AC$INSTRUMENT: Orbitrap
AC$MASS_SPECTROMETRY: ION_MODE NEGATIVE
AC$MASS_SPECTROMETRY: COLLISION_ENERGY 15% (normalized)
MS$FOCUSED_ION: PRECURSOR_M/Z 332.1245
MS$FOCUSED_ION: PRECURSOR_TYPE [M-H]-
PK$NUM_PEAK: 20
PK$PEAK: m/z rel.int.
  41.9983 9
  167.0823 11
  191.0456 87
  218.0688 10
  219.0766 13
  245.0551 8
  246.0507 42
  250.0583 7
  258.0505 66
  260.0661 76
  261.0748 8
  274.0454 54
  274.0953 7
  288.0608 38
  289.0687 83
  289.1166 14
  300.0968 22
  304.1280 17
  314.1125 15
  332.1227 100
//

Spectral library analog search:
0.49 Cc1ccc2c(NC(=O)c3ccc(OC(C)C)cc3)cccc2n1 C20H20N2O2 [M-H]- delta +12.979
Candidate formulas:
C14H21F2N3O2S (-1.4 ppm), C11H19F4N3O4 (+1.8 ppm), C16H19N3O5 (-2.1 ppm); 22 CHNOPSFCl formulas within 5 ppm
Write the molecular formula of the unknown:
C16H19N3O5
Which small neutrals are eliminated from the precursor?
CH4O (methanol) to 300.0968
Resolved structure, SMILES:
CC(C)C1(O)NC(=O)C(C)n2c1nc1c(c2=O)C=C(OC)C=CO1
